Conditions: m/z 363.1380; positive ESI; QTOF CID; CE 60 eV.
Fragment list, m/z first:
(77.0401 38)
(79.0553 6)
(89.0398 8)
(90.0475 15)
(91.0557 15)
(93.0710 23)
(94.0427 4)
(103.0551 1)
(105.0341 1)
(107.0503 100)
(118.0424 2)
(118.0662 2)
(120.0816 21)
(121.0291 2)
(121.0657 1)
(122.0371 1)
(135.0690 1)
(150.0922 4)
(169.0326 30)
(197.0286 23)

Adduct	[M+H]+
Neutral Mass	362.1300
Precursor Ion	C18H23N2O4S+
Fragments	197.0286 C9H9O3S+; 169.0326 C8H9O2S+; 107.0503 C7H7O+; 93.0710 C7H9+; 77.0401 C6H5+
Formula	C18H22N2O4S
Groups	amide, methoxy, benzene ring, pyridine
Smiles	COc1c(C)cnc(CNC(=O)c2cc(S(C)(=O)=O)ccc2C)c1C
